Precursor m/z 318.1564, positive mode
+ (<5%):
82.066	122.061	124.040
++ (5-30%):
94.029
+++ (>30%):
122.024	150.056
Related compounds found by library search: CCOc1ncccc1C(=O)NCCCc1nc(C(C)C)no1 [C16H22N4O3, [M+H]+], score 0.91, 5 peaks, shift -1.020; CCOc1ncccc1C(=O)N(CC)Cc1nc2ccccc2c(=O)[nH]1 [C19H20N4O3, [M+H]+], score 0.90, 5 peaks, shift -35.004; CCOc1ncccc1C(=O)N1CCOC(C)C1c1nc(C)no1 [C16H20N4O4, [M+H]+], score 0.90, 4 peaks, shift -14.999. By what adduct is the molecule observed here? [M+H]+. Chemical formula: C15H19N5O3. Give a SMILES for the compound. CCOc1ncccc1C(=O)N1CCC(O)(Cn2ccnn2)C1. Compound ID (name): 1-(2-ethoxypyridine-3-carbonyl)-3-[(1H-1,2,3-triazol-1-yl)methyl]pyrrolidin-3-ol. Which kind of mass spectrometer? Bruker timsTOF Pro 2. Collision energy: 40 eV. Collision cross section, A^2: 169.0.
